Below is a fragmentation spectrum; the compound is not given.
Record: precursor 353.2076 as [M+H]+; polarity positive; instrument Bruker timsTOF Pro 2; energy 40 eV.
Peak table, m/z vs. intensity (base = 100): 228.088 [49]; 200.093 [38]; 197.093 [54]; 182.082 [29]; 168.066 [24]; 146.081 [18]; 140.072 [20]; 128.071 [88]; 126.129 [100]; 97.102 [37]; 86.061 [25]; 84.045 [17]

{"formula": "C18H28N2O5", "groups": "carboxylic acid; amide; lactam; morpholine", "smiles": "CC1CCC(N2CC(C(=O)N3CCOC(CC(=O)O)C3)CC2=O)CC1"}
